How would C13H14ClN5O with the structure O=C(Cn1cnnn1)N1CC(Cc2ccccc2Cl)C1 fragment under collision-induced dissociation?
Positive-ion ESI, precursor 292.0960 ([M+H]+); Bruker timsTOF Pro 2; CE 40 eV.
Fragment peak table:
strong (over 30%) | 115.055 [C9H7+],125.015 [C7H6Cl+],129.072 [C10H9+],130.079 [C10H10+]
medium (5 to 30%) | 89.037,111.078,128.059 [C3H6N5O+],143.074 [C10H9N+],150.018
Collision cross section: 261.6
